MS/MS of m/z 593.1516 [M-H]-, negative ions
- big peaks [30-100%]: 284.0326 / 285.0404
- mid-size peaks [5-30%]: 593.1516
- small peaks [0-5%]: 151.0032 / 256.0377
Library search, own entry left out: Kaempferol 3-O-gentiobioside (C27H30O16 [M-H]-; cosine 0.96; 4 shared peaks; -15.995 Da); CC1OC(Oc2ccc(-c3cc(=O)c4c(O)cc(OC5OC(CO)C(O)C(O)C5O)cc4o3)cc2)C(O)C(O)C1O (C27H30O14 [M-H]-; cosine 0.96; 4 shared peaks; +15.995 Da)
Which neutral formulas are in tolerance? C18H38ClF2N2O11PS (-0.3 ppm), C27H30O15 (+0.7 ppm), C30H28FN2O8P (+3.6 ppm), C28H30F3N2O5PS (+4.0 ppm); 447 CHNOPSFCl formulas within 5 ppm
Molecular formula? C27H30O15
Class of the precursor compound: Flavonoid glycosides
Natural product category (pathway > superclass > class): Shikimates and Phenylpropanoids; Flavonoids
Any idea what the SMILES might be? CC1OC(OC2C(Oc3cc(O)c4c(=O)cc(-c5ccc(O)c(O)c5)oc4c3)OC(CO)C(O)C2O)C(O)C(O)C1O
Structure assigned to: Lonicerin
Instrument: Orbitrap ID-X
Energy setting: NCE 20/60 merged
